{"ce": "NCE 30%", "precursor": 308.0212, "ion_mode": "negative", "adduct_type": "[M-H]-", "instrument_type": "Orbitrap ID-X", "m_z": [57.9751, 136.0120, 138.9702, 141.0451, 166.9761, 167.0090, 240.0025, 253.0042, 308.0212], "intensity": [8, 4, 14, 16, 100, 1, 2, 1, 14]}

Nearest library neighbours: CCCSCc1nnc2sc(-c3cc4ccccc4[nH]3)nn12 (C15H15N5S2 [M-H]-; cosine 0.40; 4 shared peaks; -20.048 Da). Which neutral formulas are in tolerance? C9H4F5N5O2 (-0.1 ppm), C17H11NOS2 (+0.9 ppm), C12H6F3N5S (-3.6 ppm), C8H8F5NO6 (+4.2 ppm); 38 CHNOPSFCl formulas within 5 ppm. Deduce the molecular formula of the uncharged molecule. C12H6F3N5S. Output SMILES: FC(F)(F)c1nnc2sc(-c3c[nH]c4ccccc34)nn12.
